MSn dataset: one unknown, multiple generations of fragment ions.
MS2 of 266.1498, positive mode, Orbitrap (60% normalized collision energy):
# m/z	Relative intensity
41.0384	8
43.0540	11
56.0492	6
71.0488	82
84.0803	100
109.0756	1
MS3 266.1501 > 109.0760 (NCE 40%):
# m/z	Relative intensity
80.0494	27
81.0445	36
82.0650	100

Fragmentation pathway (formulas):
C13H20N3O3+ -(C7H11NO3)-> C6H9N2+
1. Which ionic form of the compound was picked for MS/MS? [M+H]+
2. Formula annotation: C13H19N3O3
3. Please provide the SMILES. Cc1nc(C2CCCCN2C(=O)C2CCCO2)no1
